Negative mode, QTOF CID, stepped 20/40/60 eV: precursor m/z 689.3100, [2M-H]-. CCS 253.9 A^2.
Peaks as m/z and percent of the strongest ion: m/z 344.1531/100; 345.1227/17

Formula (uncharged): C20H19N5O
